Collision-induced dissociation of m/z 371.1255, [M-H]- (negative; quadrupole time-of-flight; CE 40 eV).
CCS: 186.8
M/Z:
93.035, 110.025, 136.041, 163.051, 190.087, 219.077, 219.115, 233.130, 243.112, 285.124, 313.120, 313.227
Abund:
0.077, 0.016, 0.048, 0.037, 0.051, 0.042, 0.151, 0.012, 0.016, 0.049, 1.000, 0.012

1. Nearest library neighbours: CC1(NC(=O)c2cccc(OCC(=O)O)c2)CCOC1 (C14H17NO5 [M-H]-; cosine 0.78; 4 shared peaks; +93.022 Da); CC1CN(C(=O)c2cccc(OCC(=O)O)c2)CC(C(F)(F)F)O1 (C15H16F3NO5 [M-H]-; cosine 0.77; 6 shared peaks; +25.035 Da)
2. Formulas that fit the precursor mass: C19H20N2O6 (+1.7 ppm), C17H25O7P (-2.7 ppm), C10H22F5N4O3P (-5.9 ppm); 111 CHNOPSFCl formulas within 10 ppm
3. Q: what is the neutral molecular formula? C19H20N2O6
4. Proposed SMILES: O=C(O)COc1cccc(C(=O)NC2CCN(C(=O)c3ccoc3)CC2)c1
